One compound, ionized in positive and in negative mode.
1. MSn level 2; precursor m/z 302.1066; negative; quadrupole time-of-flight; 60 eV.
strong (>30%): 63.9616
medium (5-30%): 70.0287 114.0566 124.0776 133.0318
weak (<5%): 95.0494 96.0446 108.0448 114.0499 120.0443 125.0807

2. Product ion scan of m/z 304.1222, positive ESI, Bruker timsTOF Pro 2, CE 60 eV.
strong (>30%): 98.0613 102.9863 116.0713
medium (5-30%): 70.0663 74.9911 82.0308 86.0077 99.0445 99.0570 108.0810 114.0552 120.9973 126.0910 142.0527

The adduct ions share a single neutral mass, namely 303.1139 from 302.1066 as [M-H]-, 303.1149 from 304.1222 as [M+H]+.
Which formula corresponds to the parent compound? C13H21NO5S
Write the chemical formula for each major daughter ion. from the [M+H]+ precursor, 116.0713 C5H10NO2+; 102.9863 C3H3O2S+; 98.0613 C5H8NO+; 74.9911 C2H3OS+; 70.0663 C4H8N+
SMILES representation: C1CCCC1S(=O)(=O)CCC(=O)N1CCC(C(=O)O)C1
